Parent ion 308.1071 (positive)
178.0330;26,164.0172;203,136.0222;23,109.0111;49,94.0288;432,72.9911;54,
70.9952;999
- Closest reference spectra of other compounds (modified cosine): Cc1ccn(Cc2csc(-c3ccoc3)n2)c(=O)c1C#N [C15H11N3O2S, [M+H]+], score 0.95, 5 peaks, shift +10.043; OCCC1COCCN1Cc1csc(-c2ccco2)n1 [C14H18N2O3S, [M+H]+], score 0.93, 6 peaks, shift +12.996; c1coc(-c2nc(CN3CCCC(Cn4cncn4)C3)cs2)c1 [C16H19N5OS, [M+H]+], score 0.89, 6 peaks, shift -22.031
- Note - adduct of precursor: [M+H]+
- Possible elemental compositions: C11H18FN3O4S (-1.2 ppm), C14H17N3O3S (+2.5 ppm), C7H17F3N5O3P (-7.4 ppm); 45 CHNOPSFCl formulas within 10 ppm
- What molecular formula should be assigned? C14H17N3O3S
- Which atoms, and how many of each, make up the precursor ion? C14H18N3O3S+
- SMILES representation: CC1CN(Cc2csc(-c3ccoc3)n2)CC(C(N)=O)O1
- Instrument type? Bruker timsTOF Pro 2
- Energy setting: 60 eV
- CCS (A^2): 165.2
